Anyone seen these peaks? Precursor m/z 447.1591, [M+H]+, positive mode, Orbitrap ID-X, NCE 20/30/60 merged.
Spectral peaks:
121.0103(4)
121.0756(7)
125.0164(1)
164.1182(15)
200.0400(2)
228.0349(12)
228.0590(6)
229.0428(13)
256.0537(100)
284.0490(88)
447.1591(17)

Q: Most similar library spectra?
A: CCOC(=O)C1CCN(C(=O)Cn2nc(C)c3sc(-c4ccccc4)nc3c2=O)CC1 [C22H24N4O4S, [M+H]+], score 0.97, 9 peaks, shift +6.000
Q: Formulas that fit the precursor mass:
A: C23H22N6O2S (-1.5 ppm), C15H21ClF2N10O2 (+2.8 ppm), C14H31ClN6O4S2 (-4.1 ppm), C14H22F4N6O6 (-4.2 ppm); 127 CHNOPSFCl formulas within 5 ppm
Q: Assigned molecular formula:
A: C23H22N6O2S
Q: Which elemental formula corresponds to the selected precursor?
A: C23H23N6O2S+
Q: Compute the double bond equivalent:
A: 16
Q: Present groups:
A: amide, benzene ring, pyridine, piperazine, thiazole
Q: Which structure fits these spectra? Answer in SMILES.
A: Cc1nn(CC(=O)N2CCN(c3ccccn3)CC2)c(=O)c2nc(-c3ccccc3)sc12
Q: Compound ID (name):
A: 7-METHYL-5-{2-OXO-2-[4-(PYRIDIN-2-YL)PIPERAZIN-1-YL]ETHYL}-2-PHENYL-4H,5H-[1,3]THIAZOLO[4,5-D]PYRIDAZIN-4-ONE
